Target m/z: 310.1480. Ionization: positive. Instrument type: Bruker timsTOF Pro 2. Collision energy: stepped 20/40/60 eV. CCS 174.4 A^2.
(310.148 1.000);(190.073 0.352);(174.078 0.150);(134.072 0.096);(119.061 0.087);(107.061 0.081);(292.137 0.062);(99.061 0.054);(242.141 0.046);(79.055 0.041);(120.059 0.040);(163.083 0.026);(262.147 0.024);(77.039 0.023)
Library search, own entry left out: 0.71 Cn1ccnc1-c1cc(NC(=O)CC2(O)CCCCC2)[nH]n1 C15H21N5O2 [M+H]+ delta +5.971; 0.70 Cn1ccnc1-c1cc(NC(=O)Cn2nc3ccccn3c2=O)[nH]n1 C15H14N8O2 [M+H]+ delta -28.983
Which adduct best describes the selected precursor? [M+H]+
Neutral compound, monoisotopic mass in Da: 309.1401
Candidate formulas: C13H24FNO4S (-0.9 ppm), C14H17F2N5O (+2.0 ppm), C14H20FN5S (-5.2 ppm); 25 CHNOPSFCl formulas within 10 ppm
Neutral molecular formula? C14H17F2N5O
Which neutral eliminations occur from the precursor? H2O (water) to 292.137
Write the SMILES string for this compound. Cn1ccnc1-c1cc(NC(=O)C2(C(F)F)CCCC2)[nH]n1
